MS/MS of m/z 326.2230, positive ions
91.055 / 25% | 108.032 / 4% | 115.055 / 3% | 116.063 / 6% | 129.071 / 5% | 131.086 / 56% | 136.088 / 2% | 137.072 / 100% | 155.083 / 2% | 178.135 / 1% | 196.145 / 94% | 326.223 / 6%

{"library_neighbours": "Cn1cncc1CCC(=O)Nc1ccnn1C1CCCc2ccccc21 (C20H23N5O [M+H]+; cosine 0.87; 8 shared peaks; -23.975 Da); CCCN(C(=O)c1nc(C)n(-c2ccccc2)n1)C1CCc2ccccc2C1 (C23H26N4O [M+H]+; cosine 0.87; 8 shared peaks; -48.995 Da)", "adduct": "[M+H]+", "candidate_formulas": "C20H27N3O (+1.0 ppm), C14H29F2N3O3 (-6.1 ppm), C14H32ClN3O3 (+7.7 ppm), C13H32N3O4P (+8.2 ppm); 17 CHNOPSFCl formulas within 10 ppm", "formula": "C20H27N3O", "diagnostic_ions": "91.055 = benzyl/tropylium", "groups": "amide; benzene ring; pyrazole", "smiles": "CCCc1cc(C(=O)N(CCC)C2CCc3ccccc3C2)[nH]n1", "instrument": "Bruker timsTOF Pro 2", "collision_energy": "20/40/60 eV combined", "ccs": "183.4"}
